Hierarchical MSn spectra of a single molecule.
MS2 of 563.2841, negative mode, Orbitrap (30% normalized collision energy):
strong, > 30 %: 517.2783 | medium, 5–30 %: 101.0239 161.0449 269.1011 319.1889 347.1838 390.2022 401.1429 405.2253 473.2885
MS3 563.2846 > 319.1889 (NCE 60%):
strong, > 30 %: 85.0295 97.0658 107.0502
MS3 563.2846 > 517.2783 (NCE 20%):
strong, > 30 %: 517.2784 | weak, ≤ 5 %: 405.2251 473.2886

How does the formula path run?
C30H43O10- -(CH2O2)-> C29H41O8-
Adduct	[M+HCOO]-
Formula	C29H42O8
Smiles	CC1OC(=O)C(C)C1CC(=O)C(C)(O)C1CCC2(O)C3=CC(=O)C4CC(O)C(O)CC4(C)C3CCC12C
Reported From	Ajuga iva, Ajuga decumbens
